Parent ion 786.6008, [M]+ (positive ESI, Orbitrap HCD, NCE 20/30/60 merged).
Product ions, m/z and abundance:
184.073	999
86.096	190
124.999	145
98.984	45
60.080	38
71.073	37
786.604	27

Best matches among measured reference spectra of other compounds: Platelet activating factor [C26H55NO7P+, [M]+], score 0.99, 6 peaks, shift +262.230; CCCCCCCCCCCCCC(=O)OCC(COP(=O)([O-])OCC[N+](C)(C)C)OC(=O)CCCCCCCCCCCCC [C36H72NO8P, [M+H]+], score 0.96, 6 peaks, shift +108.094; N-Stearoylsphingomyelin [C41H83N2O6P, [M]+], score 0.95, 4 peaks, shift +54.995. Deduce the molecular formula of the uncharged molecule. C44H85NO8P+. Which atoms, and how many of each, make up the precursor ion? C44H85NO8P+. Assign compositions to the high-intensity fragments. 184.073 C5H15NO4P+, 124.999 C2H6O4P+, 98.984 H4O4P+, 86.096 C5H12N+, 60.080 C3H10N+. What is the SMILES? CCCCCCCCC=CCCCCCCCC(=O)OCC(COP(=O)(O)OCC[N+](C)(C)C)OC(=O)CCCCCCCC=CCCCCCCCC.
